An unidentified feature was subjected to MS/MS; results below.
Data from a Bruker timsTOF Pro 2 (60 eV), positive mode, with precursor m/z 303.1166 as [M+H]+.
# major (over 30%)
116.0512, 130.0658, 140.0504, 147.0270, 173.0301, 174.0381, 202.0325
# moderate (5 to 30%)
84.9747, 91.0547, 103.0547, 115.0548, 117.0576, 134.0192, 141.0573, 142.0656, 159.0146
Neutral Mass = 302.1089
Precursor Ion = C16H19N2O2S+
Fragments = 202.0325 C11H8NOS+; 174.0381 C10H8NS+; 173.0301 C10H7NS+; 159.0146 C9H5NS+; 91.0547 C7H7+
Formula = C16H18N2O2S
Rdbe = 9
Groups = amide, alcohol, benzene ring, thiazole
Smiles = Cc1ccccc1-c1nc(C(=O)NC2CCC(O)C2)cs1
